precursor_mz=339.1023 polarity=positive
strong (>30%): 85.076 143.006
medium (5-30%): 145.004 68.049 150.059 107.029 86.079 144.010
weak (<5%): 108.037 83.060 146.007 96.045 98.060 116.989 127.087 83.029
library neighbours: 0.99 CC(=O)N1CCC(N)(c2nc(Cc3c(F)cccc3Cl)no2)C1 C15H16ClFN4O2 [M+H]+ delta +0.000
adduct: [M+H]+
neutral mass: 338.0946
candidate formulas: C15H16ClFN4O2 (+1.3 ppm), C13H20F2N2O2S2 (+4.7 ppm), C8H21ClF2N6S2 (+7.3 ppm), C12H14N6O6 (-7.3 ppm); 92 CHNOPSFCl formulas within 10 ppm
formula: C15H16ClFN4O2
fragments: 150.059 C8H7FN2+, 143.006 C7H5ClF+, 108.037 C7H5F+, 107.029 C7H4F+, 85.076 C4H9N2+, 68.049 C4H6N+
rdbe: 9
smiles: CC(=O)N1CCC(N)(c2nc(Cc3cccc(Cl)c3F)no2)C1
instrument: Bruker timsTOF Pro 2
collision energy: 60 eV
ccs: 165.5
